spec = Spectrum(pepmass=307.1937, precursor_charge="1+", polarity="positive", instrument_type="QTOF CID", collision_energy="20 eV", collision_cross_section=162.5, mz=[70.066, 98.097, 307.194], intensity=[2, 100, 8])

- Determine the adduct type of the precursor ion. [M+H]+
- Monoisotopic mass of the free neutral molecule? 306.1856
- So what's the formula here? C16H23FN4O
- Annotate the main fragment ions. 98.097 C6H12N+
- What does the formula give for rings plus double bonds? 7
- Predicted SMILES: CN(C)C1(C(=O)N2CCN(c3cccc(F)n3)CC2)CCC1
